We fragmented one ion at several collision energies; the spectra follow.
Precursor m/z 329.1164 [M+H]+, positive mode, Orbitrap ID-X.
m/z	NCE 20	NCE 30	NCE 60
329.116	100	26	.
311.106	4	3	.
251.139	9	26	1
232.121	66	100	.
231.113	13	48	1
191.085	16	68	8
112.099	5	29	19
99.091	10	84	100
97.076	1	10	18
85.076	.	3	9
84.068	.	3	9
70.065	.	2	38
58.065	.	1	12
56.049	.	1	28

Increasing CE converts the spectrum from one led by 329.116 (C14H21N2O5S+) to one led by 99.091 (C5H11N2+).
1. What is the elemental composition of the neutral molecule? C14H20N2O5S
2. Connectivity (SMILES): CS(=O)(=O)N1CCN(CCOc2cccc(C(=O)O)c2)CC1
